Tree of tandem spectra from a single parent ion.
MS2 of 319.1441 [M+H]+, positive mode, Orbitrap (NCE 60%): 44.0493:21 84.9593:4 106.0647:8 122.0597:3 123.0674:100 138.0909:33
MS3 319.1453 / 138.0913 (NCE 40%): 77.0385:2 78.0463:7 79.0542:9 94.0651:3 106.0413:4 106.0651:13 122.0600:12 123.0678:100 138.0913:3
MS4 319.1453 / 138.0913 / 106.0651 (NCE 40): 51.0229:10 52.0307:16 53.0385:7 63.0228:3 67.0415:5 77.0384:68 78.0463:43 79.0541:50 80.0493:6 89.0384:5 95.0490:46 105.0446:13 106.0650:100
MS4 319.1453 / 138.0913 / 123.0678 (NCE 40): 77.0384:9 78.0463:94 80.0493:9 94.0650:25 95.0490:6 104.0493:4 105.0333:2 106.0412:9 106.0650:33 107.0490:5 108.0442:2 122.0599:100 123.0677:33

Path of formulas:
C17H20FN2O3+, minus C9H8FNO2 gives C8H12NO+, minus CH4O gives C7H8N+
C17H20FN2O3+, minus C9H8FNO2 gives C8H12NO+, minus CH3 gives C7H9NO+
Q: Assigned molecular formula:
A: C17H19FN2O3
Q: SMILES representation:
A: c1cc(OCCNC(=O)Nc2cc(C)ccc2OC)ccc1F
